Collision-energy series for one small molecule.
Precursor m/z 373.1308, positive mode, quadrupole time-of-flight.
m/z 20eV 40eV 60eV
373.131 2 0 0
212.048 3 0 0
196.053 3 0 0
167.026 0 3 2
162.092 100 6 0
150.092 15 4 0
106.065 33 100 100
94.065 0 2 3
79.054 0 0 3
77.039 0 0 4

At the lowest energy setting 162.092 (C10H12NO+) is the base peak; at the highest, 106.065 (C7H8N+) is.
{"adduct": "[M+H]+", "formula": "C20H21ClN2O3", "smiles": "CCNC(=O)c1ccc(CNC(=O)Cc2cc(Cl)cc3c2OCC3)cc1"}
